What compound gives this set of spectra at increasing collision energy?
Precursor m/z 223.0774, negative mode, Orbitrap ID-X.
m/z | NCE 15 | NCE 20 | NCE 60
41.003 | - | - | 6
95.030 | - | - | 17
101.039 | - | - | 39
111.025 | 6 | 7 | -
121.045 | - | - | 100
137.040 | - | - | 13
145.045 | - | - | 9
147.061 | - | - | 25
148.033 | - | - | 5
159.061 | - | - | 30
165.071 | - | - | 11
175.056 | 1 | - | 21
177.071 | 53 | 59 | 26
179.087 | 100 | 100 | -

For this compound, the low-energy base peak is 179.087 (C11H12FO-) and the high-energy base peak is 121.045 (C8H6F-).
- Adduct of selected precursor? [M-H]-
- Product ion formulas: 179.087 C11H12FO-; 177.071 C11H10FO-; 175.056 C11H8FO-; 165.071 C10H10FO-; 159.061 C11H8F-; 147.061 C10H8F-; 121.045 C8H6F-; 101.039 C8H5-
- Candidate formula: C12H13FO3
- 2D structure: O=C(O)C1(c2cccc(F)c2)CCOCC1
